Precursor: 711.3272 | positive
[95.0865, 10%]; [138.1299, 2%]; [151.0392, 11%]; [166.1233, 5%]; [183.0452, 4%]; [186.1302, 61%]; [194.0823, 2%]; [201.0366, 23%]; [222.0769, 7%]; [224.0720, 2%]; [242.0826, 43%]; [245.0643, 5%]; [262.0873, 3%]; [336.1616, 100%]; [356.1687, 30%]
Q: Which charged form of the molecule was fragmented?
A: [2M+H]+
Q: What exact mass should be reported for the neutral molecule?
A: 355.1595
Q: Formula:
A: C18H23F2NO4
Q: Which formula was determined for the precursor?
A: C36H47F4N2O8+
Q: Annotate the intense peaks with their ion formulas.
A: 242.0826 C11H13FNO4+, 183.0452 C9H8FO3+, 151.0392 C8H7O3+, 95.0865 C7H11+
Q: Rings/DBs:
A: 7
Q: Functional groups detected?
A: amide, methoxy, benzene ring, morpholine
Q: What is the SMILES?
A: COc1cccc(C(=O)N2CCOC3(CCCCC3)C2)c1OC(F)F
Q: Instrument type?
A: Bruker timsTOF Pro 2
Q: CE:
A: 60 eV
Q: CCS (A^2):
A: 256.4
